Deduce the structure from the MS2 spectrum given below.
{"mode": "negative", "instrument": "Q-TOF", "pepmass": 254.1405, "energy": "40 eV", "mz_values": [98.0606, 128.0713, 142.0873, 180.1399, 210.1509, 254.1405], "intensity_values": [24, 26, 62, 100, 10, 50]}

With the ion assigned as [M-H]-, the free molecule has mass 254.1405 + 1.0073 = 255.1478.
Candidate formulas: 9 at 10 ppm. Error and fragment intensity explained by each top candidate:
C14H17N5 -2.4 ppm, 56%
C13H21NO4 +2.8 ppm, 100%
C7H22N5O3P +6.9 ppm, 100%
C11H18FN5O -6.9 ppm, 95%
Rather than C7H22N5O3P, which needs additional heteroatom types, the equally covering C13H21NO4 is selected (+2.8 ppm, RDBE 4).
The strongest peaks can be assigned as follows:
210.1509 C12H20NO2-, loss of carbon dioxide (CO2)
180.1399 C11H18NO-, loss of C2H2O3
142.0873 C7H12NO2-, loss of C6H8O2
128.0713 C6H10NO2-, loss of C7H10O2
98.0606 C5H8NO-, loss of C8H12O3
The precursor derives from 4-methyl-1-(oxane-3-carbonyl)piperidine-4-carboxylic acid (C13H21NO4), SMILES C(=O)(O)C1(C)CCN(C(=O)C2CCCOC2)CC1.
